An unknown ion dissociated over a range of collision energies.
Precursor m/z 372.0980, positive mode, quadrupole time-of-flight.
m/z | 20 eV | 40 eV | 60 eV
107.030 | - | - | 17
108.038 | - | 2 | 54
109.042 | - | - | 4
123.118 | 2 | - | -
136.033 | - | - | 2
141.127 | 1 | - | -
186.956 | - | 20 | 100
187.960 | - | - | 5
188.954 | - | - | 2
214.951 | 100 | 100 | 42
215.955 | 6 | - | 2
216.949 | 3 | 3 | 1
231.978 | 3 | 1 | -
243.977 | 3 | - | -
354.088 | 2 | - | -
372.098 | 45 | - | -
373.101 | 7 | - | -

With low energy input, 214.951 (C8H5BrFO+) is the prominent product ion; with high energy input, 186.956 (C7H5BrF+) is.
1. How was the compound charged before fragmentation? [M+H]+
2. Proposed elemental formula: C17H23BrFNO2
3. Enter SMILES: Cc1ccc(F)c(Br)c1C(=O)NCC(C)(C)C1CCOCC1
